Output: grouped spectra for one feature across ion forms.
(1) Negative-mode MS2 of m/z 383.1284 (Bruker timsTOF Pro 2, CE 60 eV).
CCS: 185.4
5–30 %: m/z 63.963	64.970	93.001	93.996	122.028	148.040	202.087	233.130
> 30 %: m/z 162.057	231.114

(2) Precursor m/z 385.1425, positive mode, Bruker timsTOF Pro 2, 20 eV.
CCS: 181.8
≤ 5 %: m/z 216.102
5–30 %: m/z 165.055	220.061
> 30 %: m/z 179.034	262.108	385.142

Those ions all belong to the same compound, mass 384.1357 from 383.1284 as [M-H]-, 384.1352 from 385.1425 as [M+H]+.
Proposed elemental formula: C17H24N2O6S. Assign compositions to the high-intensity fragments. from the [M+H]+ precursor, 262.108 C14H16NO4+; 220.061 C11H10NO4+; 179.034 C9H7O4+; 165.055 C9H9O3+. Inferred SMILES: c1cc(OCC(=O)O)cc(C(=O)N2CCC(N(C)S(=O)(=O)CC)CC2)c1. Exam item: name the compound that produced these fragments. 2-{3-[4-(N-methylethanesulfonamido)piperidine-1-carbonyl]phenoxy}acetic acid.
